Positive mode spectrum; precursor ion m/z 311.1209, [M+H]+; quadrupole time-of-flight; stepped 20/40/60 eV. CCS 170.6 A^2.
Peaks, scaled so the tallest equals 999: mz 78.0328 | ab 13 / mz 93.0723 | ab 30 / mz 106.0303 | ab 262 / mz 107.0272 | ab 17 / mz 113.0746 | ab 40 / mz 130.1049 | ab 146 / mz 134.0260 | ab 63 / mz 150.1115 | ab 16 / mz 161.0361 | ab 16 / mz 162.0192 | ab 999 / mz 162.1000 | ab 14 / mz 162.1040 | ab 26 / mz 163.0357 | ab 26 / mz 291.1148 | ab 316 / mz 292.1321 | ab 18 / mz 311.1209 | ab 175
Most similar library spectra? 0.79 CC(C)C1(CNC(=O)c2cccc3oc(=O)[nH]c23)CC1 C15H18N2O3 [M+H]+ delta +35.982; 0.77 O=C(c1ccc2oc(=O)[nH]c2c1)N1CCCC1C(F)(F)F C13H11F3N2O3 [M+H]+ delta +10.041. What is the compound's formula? C15H16F2N2O3. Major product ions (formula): 291.1148 C15H16FN2O3+, 162.0192 C8H4NO3+, 130.1049 C7H13FN+, 113.0746 C7H10F+. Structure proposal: O=C(NCC1CCC(F)(F)CC1)c1cccc2oc(=O)[nH]c12.
